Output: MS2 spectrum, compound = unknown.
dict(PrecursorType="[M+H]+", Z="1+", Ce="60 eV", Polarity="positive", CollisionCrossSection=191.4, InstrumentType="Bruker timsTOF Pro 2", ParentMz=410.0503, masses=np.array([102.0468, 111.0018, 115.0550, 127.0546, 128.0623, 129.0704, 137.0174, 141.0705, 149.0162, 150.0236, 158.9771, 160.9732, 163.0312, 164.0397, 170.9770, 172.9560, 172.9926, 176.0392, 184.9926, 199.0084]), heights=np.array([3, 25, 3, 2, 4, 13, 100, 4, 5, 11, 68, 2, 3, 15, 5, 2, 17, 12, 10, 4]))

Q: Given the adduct [M+H]+, what is the neutral mass? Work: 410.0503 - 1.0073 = 409.0430 Da.
Of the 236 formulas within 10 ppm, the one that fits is C18H17Cl2N3O2S (+2.9 ppm, RDBE 11).
Diagnostic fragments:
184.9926 C9H7Cl2+, loss of C9H11N3O2S
176.0392 C11H9Cl+, loss of C7H9ClN3O2S
172.9926 C8H7Cl2+, loss of C10H11N3O2S
170.9770 C8H5Cl2+, loss of C10H13N3O2S
150.0236 C9H7Cl+, loss of C9H11ClN3O2S
137.0174 C6H5N2S+, loss of C12H13Cl2NO2
Fragment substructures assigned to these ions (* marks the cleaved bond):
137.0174 *Cc1cn2ccsc2n1
Thus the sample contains 4-(2,4-dichlorophenyl)-N-({imidazo[2,1-b][1,3]thiazol-6-yl}methyl)oxane-4-carboxamide (C18H17Cl2N3O2S), drawn as O=C(NCc1cn2ccsc2n1)C1(c2ccc(Cl)cc2Cl)CCOCC1.
